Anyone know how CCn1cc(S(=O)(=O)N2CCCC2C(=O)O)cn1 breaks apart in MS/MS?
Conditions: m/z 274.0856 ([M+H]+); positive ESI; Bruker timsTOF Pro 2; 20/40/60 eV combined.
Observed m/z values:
#	m/z	Abundance	Annotation
1	159.0230	100	C5H7N2O2S+
2	274.0860	90	C10H16N3O4S+
3	228.0807	81	C9H14N3O2S+
4	70.0651	36	C4H8N+
5	96.0684	22	C5H8N2+
6	150.0222	17	C4H8NO3S+
7	97.0758	14	C5H9N2+
8	130.9913	13	C3H3N2O2S+
9	161.0194	7
10	81.0448	7	C4H5N2+
11	95.0603	5	C5H7N2+
CCS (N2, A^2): 159.0
